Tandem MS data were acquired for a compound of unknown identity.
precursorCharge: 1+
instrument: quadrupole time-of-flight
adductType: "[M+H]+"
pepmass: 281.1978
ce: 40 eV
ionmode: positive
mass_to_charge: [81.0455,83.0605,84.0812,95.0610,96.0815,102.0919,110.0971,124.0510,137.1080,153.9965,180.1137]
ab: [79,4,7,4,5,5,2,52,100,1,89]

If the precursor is [M+H]+, then M = 281.1978 - 1.0073 = 280.1905 Da.
Neutral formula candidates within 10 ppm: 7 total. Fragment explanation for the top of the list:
C11H25FN4O3 -1.9 ppm, 82%
C14H24N4O2 +2.1 ppm, 100%
C12H29N2O3P -3.8 ppm, 44%
C9H25ClN8 +5.2 ppm, 44%
Formula C14H24N4O2 matches the most product ion signal (+2.1 ppm, 5 rings plus double bonds).
Proposed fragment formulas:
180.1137 C9H14N3O+, loss of C5H11NO
137.1080 C8H13N2+, loss of C6H12N2O2
124.0510 C5H6N3O+, loss of C9H19NO
102.0919 C5H12NO+, loss of C9H13N3O
96.0815 C6H10N+, loss of C8H15N3O2
84.0812 C5H10N+, loss of C9H15N3O2; tetrahydropyridinium (piperidine type)
81.0455 C4H5N2+, loss of C10H20N2O2
Bond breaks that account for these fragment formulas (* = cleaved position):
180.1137 *C(=O)NCc1nccn1CC(C)C
137.1080 *Cc1nccn1CC(C)C
124.0510 *C(=O)NCc1nccn1*
102.0919 *N1CCCC(O)C1
Our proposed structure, CC(C)Cn1ccnc1CNC(=O)N1CCCC(O)C1, matches the formula C14H24N4O2.
